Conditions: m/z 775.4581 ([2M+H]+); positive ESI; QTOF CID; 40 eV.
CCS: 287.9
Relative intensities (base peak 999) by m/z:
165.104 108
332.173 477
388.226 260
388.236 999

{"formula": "C20H29N5O3", "groups": "amide, methoxy, piperidine, pyrazole", "name": "1-(1-tert-butyl-3-methyl-1H-pyrazole-4-carbonyl)-4-(3-cyclopropyl-1,2,4-oxadiazol-5-yl)-4-methoxypiperidine", "smiles": "COC1(c2nc(C3CC3)no2)CCN(C(=O)c2cn(C(C)(C)C)nc2C)CC1"}
